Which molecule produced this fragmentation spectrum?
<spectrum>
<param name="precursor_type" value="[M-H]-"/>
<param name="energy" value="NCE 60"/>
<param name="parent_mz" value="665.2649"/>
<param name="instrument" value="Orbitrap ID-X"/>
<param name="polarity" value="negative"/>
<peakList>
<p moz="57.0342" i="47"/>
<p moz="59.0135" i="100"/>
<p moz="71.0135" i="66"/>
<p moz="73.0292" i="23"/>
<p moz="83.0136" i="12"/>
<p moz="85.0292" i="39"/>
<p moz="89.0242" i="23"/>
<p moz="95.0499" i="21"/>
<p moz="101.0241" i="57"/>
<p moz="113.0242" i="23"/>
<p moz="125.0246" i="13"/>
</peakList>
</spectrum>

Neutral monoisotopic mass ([M-H]-): 665.2649 + 1.0073 = 666.2722 Da
We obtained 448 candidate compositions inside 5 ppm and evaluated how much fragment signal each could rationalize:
C38H42F3O5P 0.0 ppm, 100%
C26H38N10O11 0.0 ppm, 100%
C29H46O17 -2.0 ppm, 100%
Fragment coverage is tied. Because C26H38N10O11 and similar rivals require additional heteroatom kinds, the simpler C29H46O17 is chosen (-2.0 ppm; RDBE 7).
How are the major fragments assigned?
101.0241 C4H5O3-, loss of C25H40O14
85.0292 C4H5O2-, loss of C25H40O15
71.0135 C3H3O2-, loss of C26H42O15
59.0135 C2H3O2-, loss of C27H42O15; acetate or sugar cross-ring ion
57.0342 C3H5O-, loss of C26H40O16
Bond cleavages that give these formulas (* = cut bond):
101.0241 *C(C)(O)CC(=O)O
71.0135 *COC(=O)C*
Hence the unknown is C1(OC(C)(C=C)CCC=C(C)C(=O)OC)OC(COC(=O)CC(C)(O)CC(=O)O)C(OC2OC(CO)C(O)C(O)C2O)C(O)C1O, corresponding to C29H46O17.
